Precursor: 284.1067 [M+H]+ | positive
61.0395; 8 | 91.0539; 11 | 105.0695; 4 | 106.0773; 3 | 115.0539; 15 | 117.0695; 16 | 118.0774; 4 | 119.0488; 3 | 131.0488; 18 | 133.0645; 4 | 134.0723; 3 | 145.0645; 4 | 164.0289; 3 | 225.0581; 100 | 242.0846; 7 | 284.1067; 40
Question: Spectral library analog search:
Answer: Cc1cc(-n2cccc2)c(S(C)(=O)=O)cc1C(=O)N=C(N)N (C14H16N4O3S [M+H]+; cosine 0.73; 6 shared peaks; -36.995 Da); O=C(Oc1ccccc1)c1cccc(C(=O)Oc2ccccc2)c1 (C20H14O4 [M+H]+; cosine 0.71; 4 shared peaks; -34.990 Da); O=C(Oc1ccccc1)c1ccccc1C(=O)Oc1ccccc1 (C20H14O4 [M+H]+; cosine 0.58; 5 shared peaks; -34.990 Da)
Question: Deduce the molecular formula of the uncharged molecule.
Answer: C12H17N3O3S
Question: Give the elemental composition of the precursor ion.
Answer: C12H18N3O3S+
Question: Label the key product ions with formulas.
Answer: 225.0581 C11H13O3S+; 117.0695 C9H9+; 115.0539 C9H7+
Question: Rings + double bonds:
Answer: 6
Question: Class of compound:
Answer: Lipids and lipid-like molecules > Prenol lipids > Monoterpenoids
Question: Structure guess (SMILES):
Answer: CC(C)c1ccc(C(=O)N=C(N)N)cc1S(C)(=O)=O
Question: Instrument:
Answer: Orbitrap ID-X
Question: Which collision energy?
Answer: NCE 20/30/60 merged
